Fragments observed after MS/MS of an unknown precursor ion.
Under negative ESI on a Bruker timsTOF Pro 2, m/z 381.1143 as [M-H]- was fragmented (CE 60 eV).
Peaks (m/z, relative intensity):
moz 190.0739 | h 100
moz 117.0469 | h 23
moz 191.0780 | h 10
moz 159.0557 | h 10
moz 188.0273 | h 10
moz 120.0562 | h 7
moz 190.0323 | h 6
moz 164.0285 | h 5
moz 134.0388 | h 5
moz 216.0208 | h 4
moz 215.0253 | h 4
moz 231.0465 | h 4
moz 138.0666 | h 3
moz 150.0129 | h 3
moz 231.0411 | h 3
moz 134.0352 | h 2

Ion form [M-H]-; neutral M computed as 381.1143 + 1.0073 = 382.1216.
My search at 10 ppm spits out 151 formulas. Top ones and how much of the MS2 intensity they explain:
C12H17F3N6O5 +0.8 ppm, 94%
C18H18N6O2S +1.0 ppm, 100%
C13H21F3N6S2 -1.4 ppm, 94%
C15H19FN6O3S -2.0 ppm, 96%
C16H20FN4O4P +2.5 ppm, 96%
Taking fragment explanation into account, C18H18N6O2S ranks highest (+1.0 ppm; RDBE 13).
Assign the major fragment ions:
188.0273 C9H6N3S-, loss of C9H11N3O2
120.0562 C6H6N3-, loss of C12H11N3O2S
Record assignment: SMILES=CNc1nc(C)cc(C(=O)Nc2nc(-c3ccc(NC(C)=O)cc3)cs2)n1; formula=C18H18N6O2S
